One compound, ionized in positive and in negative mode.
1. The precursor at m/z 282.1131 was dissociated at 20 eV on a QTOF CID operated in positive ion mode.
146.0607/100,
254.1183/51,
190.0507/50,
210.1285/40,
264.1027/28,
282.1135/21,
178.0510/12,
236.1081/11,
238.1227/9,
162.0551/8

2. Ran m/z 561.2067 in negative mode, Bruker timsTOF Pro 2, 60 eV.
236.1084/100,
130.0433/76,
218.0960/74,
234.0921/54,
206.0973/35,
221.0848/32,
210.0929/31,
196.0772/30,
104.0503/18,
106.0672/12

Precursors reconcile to 281.1058 from 282.1131 as [M+H]+; 281.1070 from 561.2067 as [2M-H]-.
formula	C17H15NO3
fragments	from the [2M-H]- precursor, 236.1084 C16H14NO-, 234.0921 C16H12NO-, 221.0848 C15H11NO-, 206.0973 C15H12N-, 130.0433 C9H6O-
smiles	Cc1ccc(NC(=O)C2Cc3ccccc32)cc1C(=O)O
name	5-{bicyclo[4.2.0]octa-1,3,5-triene-7-amido}-2-methylbenzoic acid
